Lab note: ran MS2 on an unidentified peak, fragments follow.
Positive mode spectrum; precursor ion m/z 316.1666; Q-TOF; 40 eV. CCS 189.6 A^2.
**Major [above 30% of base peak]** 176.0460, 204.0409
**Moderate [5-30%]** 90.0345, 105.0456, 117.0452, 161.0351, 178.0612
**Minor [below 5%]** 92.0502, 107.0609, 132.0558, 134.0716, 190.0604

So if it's [M+H-H2O]+, the molecule itself is 316.1666 + 17.0033 = 333.1699 Da.
33 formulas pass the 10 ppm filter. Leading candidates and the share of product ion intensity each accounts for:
C10H23N9O2S +1.0 ppm, 99%
C17H23N3O4 +3.1 ppm, 99%
C13H27F3NO3P +5.5 ppm, 65%
C12H24ClN7O2 +5.7 ppm, 90%
Tie-break: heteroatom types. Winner C17H23N3O4 (+3.1 ppm, RDBE 8); runner-up C10H23N9O2S needs more element kinds.
Fragment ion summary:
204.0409 C9H6N3O3+, loss of C8H16
176.0460 C8H6N3O2+, loss of C9H16O
161.0351 C8H5N2O2+, loss of C9H17NO
117.0452 C7H5N2+, loss of C10H17NO3
90.0345 C6H4N+, loss of C11H18N2O3
Explained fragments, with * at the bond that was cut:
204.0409 *C(=O)Nc1cccc(-c2noc(=O)[nH]2)c1
176.0460 *Nc1cccc(-c2noc(=O)[nH]2)c1
161.0351 *c1cccc(-c2noc(=O)[nH]2)c1
90.0345 *Nc1cccc(*)c1
Matched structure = 3-hydroxy-N-[3-(5-oxo-4,5-dihydro-1,2,4-oxadiazol-3-yl)phenyl]-3-propylhexanamide, C17H23N3O4, CCCC(O)(CCC)CC(=O)Nc1cccc(-c2noc(=O)[nH]2)c1
